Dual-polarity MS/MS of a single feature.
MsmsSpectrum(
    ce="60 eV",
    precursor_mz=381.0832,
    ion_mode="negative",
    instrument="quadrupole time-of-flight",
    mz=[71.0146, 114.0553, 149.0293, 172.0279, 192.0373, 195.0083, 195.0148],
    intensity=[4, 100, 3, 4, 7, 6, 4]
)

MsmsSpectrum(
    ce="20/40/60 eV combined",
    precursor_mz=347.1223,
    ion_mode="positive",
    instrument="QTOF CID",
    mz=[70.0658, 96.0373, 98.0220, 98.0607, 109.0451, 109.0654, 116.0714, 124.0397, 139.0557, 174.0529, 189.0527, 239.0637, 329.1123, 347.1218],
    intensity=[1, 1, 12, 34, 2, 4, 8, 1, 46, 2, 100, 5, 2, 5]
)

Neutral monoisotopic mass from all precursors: 346.1138 from 381.0832 as [M+Cl]-; 346.1150 from 347.1223 as [M+H]+.
Which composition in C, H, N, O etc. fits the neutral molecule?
C15H17F3N2O4
Key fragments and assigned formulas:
from the [M+Cl]- precursor, 114.0553 C5H8NO2-, 71.0146 C3H3O2-
Output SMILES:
COc1ccc(C(NC(=O)NC2CC(C(=O)O)C2)C(F)(F)F)cc1
